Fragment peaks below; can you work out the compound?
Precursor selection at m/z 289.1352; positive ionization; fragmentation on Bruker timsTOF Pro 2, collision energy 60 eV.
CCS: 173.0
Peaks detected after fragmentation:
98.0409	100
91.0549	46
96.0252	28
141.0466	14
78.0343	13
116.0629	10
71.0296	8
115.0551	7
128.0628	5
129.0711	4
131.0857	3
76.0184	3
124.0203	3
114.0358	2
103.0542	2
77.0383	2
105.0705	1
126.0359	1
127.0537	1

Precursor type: [M+H]+
What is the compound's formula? C16H17FN2O2
Write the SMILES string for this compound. O=C(NC(CCCO)c1ccccc1)c1cncc(F)c1
